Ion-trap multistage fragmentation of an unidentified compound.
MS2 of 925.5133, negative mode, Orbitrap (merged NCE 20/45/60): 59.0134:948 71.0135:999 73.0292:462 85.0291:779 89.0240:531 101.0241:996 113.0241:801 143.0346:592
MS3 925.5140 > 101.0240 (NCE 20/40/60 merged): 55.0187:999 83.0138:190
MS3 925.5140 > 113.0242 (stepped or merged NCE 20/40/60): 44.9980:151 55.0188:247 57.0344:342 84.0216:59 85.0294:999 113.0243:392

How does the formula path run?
C48H77O17- -(C44H72O14)-> C4H5O3-
C48H77O17- -(C43H72O14)-> C5H5O3-
Adduct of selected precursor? [M-H]-. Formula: C48H78O17. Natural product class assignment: Terpenoids / Triterpenoids. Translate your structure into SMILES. CC1(C)CC(O)C2(C)CCC3(C)C(=CCC4C5(C)CCC(OC6OC(C(=O)O)C(O)C(O)C6OC6OC(CO)C(O)C(O)C6OC6OC(C)C(O)C(O)C6O)C(C)(C)C5CCC43C)C2C1. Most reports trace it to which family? Fabaceae.
